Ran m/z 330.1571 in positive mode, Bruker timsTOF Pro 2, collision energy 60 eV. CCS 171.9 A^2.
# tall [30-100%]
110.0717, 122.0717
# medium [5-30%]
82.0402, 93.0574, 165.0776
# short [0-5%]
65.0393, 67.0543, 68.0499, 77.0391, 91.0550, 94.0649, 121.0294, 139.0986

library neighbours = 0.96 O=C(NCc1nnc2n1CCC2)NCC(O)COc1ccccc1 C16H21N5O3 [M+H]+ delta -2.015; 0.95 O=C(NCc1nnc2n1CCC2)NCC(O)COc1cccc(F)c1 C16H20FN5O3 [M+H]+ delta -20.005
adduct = [M+H]+
formula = C16H19N5O3
fragments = 165.0776 C7H9N4O+; 139.0986 C6H11N4+; 122.0717 C6H8N3+; 110.0717 C5H8N3+; 82.0402 C3H4N3+; 68.0499 C4H6N+
smiles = O=C(NCc1nnc2n1CCC2)NCC1COc2ccccc2O1
